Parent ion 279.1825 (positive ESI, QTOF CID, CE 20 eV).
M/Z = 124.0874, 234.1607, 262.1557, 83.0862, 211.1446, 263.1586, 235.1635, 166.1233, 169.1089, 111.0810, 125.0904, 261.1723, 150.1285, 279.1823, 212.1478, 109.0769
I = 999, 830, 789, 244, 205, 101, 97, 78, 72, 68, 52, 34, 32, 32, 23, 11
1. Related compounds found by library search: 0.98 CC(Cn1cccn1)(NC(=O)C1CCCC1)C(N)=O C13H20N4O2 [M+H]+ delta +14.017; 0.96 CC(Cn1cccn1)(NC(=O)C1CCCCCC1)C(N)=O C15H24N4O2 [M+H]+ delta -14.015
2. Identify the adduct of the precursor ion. [M+H]+
3. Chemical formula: C14H22N4O2
4. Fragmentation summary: 262.1557 C14H20N3O2+; 234.1607 C13H20N3O+; 211.1446 C11H19N2O2+; 169.1089 C7H13N4O+; 166.1233 C10H16NO+; 124.0874 C6H10N3+; 111.0810 C7H11O+; 83.0862 C6H11+
5. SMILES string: CC(Cn1cccn1)(NC(=O)C1CCCCC1)C(N)=O
6. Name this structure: 2-(cyclohexylformamido)-2-methyl-3-(1H-pyrazol-1-yl)propanamide
